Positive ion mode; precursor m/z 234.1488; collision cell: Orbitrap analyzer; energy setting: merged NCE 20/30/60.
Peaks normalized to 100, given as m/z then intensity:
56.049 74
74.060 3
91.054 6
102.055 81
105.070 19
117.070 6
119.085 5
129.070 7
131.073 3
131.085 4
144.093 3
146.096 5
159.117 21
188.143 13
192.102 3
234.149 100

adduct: [M+H]+
neutral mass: 233.1416
neutral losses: C2H5NO2 (glycine) to 159.117
formula: C14H19NO2
rdbe: 6
groups: carboxylic acid, tertiary amine, benzene ring, pyrrolidine
smiles: C(=O)(O)CN1CC(c2ccccc2C)CC1C
